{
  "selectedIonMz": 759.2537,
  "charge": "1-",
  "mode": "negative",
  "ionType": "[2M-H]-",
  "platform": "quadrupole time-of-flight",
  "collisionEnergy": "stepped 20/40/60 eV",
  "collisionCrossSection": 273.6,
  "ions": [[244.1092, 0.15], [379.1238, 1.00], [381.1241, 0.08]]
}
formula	C20H20N4O2S
smiles	CC(C)(C)C(=O)Nc1cccc(C(=O)Nc2nc(-c3ccccc3)ns2)c1
